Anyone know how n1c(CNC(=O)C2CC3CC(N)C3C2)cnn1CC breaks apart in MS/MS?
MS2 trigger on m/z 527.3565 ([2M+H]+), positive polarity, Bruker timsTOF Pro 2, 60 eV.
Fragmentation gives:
(77.040 0.059)
(82.042 0.042)
(91.055 0.212)
(93.071 0.614)
(110.072 1.000)
(121.065 0.092)
(127.099 0.270)
(247.155 0.187)
